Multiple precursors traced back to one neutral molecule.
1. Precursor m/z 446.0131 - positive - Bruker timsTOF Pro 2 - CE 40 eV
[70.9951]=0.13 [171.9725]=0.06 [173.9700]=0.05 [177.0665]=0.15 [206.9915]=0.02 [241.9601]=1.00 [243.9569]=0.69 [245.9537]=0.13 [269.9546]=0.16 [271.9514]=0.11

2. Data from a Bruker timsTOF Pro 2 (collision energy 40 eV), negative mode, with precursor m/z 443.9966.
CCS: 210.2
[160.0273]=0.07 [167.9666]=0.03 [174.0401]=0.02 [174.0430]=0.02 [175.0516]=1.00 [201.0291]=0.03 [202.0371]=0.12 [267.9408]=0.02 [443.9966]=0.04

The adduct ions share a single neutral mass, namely 445.0058 from 446.0131 as [M+H]+, 445.0039 from 443.9966 as [M-H]-.
1. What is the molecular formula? C20H13Cl2N3O3S
2. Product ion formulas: from the [M-H]- precursor, 201.0291 C10H5N2O3-; 175.0516 C9H7N2O2-
3. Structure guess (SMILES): CN1C(=O)c2ccc(NC(=O)Cc3csc(-c4c(Cl)cccc4Cl)n3)cc2C1=O
